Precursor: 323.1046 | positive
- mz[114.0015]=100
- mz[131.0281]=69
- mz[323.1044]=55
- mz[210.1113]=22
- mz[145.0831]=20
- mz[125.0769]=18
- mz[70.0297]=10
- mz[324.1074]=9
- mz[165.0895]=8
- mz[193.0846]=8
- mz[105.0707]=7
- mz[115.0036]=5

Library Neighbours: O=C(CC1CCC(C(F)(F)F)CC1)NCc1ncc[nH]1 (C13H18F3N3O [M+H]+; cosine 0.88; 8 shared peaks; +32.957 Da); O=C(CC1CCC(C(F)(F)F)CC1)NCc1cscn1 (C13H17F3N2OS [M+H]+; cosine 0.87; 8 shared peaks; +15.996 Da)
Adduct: [M+H]+
Candidate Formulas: C13H17F3N2O2S (+3.2 ppm), C7H20ClFN6O3S (-5.3 ppm), C13H23O5PS (-9.5 ppm); 69 CHNOPSFCl formulas within 10 ppm
Formula: C13H17F3N2O2S
Fragments: 165.0895 C8H12F3+, 145.0831 C8H11F2+, 70.0297 C3H4NO+
Smiles: FC(F)(F)C1CCC(CC(=O)NCc2csc(=O)[nH]2)CC1
Name: N-[(2-oxo-2,3-dihydro-1,3-thiazol-4-yl)methyl]-2-[4-(trifluoromethyl)cyclohexyl]acetamide
Instrument: Bruker timsTOF Pro 2
Collision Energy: 20/40/60 eV combined
Ccs: 165.7
